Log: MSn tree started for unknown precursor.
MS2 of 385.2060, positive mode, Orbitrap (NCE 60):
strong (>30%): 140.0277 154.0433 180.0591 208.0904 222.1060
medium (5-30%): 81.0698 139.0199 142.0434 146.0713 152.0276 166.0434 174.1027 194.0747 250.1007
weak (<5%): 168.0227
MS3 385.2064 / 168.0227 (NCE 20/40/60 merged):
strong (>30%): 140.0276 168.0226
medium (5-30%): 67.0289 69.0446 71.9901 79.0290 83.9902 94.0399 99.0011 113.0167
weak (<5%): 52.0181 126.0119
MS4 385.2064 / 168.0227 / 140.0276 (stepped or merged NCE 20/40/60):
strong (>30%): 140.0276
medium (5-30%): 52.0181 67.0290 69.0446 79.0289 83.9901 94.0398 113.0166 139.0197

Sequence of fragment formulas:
C21H29N4OS+, minus C15H23N gives C6H6N3OS+, minus CO gives C5H6N3S+
1. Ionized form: [M+H]+
2. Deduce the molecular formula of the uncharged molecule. C21H28N4OS
3. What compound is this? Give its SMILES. CCc1cccc(C)c1NC(=O)CSc1nccnc1N1CCCC(C)C1
